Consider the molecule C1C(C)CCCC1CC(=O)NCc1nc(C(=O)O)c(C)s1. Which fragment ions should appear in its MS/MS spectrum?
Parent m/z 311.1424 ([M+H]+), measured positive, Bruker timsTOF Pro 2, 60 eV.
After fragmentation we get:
138.002 100
126.002 71
110.007 61
69.070 36
82.995 26
95.086 23
155.029 14
98.007 9
Collision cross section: 176.3
